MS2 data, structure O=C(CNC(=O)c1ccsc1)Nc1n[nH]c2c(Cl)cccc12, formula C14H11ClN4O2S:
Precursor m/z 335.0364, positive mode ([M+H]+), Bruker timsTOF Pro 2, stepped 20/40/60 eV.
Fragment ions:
MAJOR (>30%): 110.9906 168.0330
MODERATE (5-30%): 82.9953 133.0639 140.0174 168.0122
MINOR (<5%): 105.0460
CCS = 175.7
